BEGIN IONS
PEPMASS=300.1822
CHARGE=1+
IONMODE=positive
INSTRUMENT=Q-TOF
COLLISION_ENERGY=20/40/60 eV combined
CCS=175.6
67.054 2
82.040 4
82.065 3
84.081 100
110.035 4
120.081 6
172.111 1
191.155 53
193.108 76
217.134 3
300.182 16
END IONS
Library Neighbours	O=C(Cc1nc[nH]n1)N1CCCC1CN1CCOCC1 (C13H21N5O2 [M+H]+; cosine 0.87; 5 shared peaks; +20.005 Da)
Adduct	[M+H]+
Neutral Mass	299.1746
Formula	C16H21N5O
Precursor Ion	C16H22N5O+
Smiles	c1cccc(N(C)CC2CCCN2C(=O)Nc2cn[nH]c2)c1
